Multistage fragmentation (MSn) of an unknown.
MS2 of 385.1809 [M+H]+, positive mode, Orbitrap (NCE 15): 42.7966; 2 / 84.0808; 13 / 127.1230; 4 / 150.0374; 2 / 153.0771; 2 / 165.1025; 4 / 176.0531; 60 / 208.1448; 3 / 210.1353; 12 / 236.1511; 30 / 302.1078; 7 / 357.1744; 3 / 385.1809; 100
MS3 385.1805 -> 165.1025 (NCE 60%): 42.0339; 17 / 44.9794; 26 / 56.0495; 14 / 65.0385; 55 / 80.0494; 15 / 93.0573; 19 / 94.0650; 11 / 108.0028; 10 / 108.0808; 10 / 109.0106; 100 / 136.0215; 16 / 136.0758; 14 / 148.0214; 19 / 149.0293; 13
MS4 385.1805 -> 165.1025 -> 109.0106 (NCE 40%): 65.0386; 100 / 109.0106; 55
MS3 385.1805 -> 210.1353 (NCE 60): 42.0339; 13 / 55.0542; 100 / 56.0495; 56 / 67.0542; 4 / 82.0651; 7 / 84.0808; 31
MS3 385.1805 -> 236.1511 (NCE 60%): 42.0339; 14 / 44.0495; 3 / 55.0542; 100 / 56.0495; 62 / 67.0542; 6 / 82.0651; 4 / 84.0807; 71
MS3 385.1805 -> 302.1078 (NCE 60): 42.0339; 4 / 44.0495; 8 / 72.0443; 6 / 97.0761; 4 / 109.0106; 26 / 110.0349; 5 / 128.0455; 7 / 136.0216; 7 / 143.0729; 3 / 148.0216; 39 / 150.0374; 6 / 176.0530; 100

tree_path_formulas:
C19H25N6OS+ -(C10H9NS)-> C9H16N5O+
C19H25N6OS+ -(C8H7NS)-> C11H18N5O+
C19H25N6OS+ -(C5H9N)-> C14H16N5OS+
formula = C19H24N6OS
smiles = Cc1c(C(=O)NC(C)Cc2nc3ccccc3s2)nnn1C1CCNCC1
